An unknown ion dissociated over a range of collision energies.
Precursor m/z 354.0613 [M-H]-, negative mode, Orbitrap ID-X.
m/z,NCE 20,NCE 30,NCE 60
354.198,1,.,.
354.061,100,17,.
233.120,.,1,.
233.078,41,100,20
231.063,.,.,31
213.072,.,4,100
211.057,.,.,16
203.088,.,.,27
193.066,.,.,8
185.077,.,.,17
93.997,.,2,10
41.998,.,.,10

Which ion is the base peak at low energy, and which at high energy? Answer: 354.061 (C16H14F2NO4S-) and 213.072 (C14H10FO-), respectively.
{"formula": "C16H15F2NO4S", "smiles": "CC(C(=O)NS(C)(=O)=O)c1ccc(-c2ccc(O)c(F)c2)c(F)c1", "name": "2-{2,3'-difluoro-4'-hydroxy-[1,1'-biphenyl]-4-yl}-N-methanesulfonylpropanamide"}
